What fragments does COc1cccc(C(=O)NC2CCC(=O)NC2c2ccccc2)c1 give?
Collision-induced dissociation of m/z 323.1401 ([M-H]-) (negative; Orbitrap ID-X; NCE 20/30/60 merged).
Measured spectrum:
>30% at m/z 323.1394 [C19H19N2O3-], 190.0866 [C11H12NO2-], 150.0554 [C8H8NO2-], 172.0761 [C11H10NO-].
5-30% at m/z 41.9981 [CNO-], 174.0554 [C10H8NO2-].
<5% at m/z 157.0527 [C10H7NO-], 92.0262 [C6H4O-].
